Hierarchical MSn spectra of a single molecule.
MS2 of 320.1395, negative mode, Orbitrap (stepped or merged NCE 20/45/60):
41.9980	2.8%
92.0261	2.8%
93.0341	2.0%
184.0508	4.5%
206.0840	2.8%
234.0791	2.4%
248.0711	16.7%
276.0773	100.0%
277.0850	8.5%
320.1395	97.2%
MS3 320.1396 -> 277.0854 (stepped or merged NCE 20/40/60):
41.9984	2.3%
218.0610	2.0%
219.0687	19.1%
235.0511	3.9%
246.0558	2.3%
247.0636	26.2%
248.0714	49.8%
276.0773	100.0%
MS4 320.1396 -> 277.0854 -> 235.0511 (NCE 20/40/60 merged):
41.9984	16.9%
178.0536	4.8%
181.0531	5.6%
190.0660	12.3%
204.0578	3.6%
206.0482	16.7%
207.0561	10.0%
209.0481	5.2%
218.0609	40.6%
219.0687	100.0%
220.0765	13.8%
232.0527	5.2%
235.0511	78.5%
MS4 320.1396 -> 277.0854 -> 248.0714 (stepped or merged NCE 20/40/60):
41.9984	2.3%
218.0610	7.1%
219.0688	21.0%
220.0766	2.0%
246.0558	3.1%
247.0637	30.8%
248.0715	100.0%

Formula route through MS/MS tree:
C19H18N3O2- -(C3H7)-> C16H11N3O2- -(C2H4N)-> C14H7N2O2-
C19H18N3O2- -(C3H7)-> C16H11N3O2- -(HN2)-> C16H10NO2-
Q: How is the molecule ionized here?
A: [M-H]-
Q: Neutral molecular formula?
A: C19H19N3O2
Q: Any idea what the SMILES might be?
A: CC(C)Oc1ccc(C(=O)Nc2cccc(-c3ccn[nH]3)c2)cc1
